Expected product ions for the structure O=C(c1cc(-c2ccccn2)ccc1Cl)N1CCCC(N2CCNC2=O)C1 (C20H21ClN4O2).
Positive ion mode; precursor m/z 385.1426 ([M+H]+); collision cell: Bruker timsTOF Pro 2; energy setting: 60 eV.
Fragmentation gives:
'153.058' '142', '188.027' '999', '216.022' '115'
